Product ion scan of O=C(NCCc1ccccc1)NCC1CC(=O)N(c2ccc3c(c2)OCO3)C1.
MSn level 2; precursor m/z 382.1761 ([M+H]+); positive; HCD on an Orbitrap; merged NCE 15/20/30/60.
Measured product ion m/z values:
**DOMINANT** 235.108 [C12H15N2O3+]
**INTERMEDIATE** 98.060 [C5H8NO+] 105.070 [C8H9+] 137.047 [C7H7NO2+] 188.071 [C11H10NO2+] 218.081 [C12H12NO3+] 382.176 [C21H24N3O4+]
**MINOR** 122.096 [C8H12N+] 150.055 [C8H8NO2+] 160.076 [C10H10NO+] 261.087 [C13H13N2O4+]
